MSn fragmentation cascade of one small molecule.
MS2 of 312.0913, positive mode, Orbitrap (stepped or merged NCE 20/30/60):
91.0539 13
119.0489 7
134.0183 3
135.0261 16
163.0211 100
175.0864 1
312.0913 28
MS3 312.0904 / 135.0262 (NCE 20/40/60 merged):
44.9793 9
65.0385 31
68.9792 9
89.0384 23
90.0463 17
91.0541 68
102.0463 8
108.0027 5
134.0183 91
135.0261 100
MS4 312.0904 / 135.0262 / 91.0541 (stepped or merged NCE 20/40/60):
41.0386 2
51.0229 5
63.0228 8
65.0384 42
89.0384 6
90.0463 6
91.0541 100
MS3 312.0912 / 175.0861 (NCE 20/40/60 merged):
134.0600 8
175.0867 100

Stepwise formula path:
C15H14N5OS+, minus C7H7N5O gives C8H7S+, minus CS gives C7H7+
1. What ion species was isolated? [M+H]+
2. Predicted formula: C15H13N5OS
3. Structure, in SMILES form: Cc1cc(NCc2cc(-c3ccco3)cs2)n2ncnc2n1
